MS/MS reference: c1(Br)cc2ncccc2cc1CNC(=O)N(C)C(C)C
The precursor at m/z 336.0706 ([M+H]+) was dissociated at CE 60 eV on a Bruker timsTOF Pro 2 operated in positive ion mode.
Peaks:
114.047=3 128.050=2
129.057=5 140.050=4
141.058=13 142.065=15
155.061=5 156.068=3
184.064=4 206.968=5
220.984=100 262.982=20
CCS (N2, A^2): 174.4
